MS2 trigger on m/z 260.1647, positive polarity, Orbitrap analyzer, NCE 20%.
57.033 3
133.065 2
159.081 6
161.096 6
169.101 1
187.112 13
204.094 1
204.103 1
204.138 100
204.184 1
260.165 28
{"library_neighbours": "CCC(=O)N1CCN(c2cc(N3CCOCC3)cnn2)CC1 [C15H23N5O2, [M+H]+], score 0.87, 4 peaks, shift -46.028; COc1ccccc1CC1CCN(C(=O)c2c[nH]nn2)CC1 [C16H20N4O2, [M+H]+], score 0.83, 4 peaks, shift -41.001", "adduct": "[M+H]+", "candidate_formulas": "C16H21NO2 (+0.8 ppm), C9H21N7S (-1.9 ppm), C6H19F2N7O2 (+2.3 ppm), C13H22FNO3 (-3.7 ppm), C11H22ClN5 (+4.1 ppm)", "formula": "C16H21NO2", "fragments": "204.138 C13H18NO+; 187.112 C13H15O+; 161.096 C11H13O+; 159.081 C11H11O+", "smiles": "c1cc2c(c3c1CCC3CCNC(=O)CC)CCO2", "name": "Ramelteon"}
